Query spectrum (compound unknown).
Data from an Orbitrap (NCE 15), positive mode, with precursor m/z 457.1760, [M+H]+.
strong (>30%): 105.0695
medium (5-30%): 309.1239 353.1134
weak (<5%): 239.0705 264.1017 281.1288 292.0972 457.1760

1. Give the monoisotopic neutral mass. 456.1685
2. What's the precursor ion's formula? C27H25N2O5+
3. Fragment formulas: 353.1134 C19H17N2O5+; 309.1239 C18H17N2O3+; 105.0695 C8H9+
4. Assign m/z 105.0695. C8H9+
5. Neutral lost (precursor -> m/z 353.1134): C8H8
6. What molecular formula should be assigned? C27H24N2O5
7. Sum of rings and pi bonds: 17
8. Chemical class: Benzenoids > Benzene and substituted derivatives > Biphenyls and derivatives
9. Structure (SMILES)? Cc1noc(-c2ccc(-c3ccc(CC(=O)O)cc3)cc2)c1NC(=O)OC(C)c1ccccc1
